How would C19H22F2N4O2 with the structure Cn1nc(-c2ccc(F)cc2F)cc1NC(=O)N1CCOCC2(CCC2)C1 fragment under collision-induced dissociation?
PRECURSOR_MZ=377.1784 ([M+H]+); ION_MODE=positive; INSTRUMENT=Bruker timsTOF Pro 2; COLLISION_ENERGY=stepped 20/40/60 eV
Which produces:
# SMALL PEAKS
81.070 [C6H9+]	83.024 [C3H3N2O+]	153.038	181.021	221.040
# MID-SIZE PEAKS
142.123 [C8H16NO+]
# BIG PEAKS
236.064 [C11H8F2N3O+]	377.179 [C19H23F2N4O2+]
CCS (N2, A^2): 192.2
